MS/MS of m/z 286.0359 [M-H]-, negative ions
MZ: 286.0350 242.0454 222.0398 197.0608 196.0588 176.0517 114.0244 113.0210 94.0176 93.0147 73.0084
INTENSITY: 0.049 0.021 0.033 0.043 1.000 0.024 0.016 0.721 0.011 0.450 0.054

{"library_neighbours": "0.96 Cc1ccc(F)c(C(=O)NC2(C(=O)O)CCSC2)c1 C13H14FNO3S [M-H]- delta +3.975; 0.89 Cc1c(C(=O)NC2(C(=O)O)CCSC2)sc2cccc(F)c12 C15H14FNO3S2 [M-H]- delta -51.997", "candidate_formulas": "C12H11F2NO3S (+1.4 ppm), C7H12ClF2N5OS (+4.4 ppm), C12H6FN5O3 (-8.0 ppm), C12H8F3NO4 (+9.2 ppm); 42 CHNOPSFCl formulas within 10 ppm", "formula": "C12H11F2NO3S", "fragments": "196.0588 C10H8F2NO-, 113.0210 C6H3F2-, 93.0147 C6H2F-", "rdbe": "7", "smiles": "O=C(NC1(C(=O)O)CCSC1)c1cc(F)ccc1F", "instrument": "Bruker timsTOF Pro 2", "collision_energy": "20/40/60 eV combined", "ccs": "161.8"}
